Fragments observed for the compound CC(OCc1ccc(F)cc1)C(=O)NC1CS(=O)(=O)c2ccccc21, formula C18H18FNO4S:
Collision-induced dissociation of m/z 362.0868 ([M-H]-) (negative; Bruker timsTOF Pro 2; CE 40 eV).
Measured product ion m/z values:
95.031, 100.0; 118.066, 90.0; 180.013, 31.1; 116.051, 29.5; 119.050, 25.7; 172.076, 23.8; 117.035, 22.0; 125.041, 21.3; 142.067, 17.9; 101.041, 16.3; 137.006, 15.5; 72.046, 14.7; 77.041, 12.4; 121.030, 10.8; 153.002, 7.6; 165.001, 7.5; 123.025, 6.5; 69.035, 6.0; 164.017, 5.7; 162.002, 5.4
